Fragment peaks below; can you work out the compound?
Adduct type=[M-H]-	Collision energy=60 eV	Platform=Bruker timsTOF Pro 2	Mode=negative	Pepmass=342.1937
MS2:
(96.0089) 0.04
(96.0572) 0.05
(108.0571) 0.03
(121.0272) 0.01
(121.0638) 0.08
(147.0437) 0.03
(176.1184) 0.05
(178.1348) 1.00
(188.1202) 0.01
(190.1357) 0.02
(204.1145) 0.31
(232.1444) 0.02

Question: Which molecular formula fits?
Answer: C18H25N5O2
Question: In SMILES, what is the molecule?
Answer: O=C(CCc1nc(C2CC2)no1)Nc1cc(C2CCCCCC2)[nH]n1
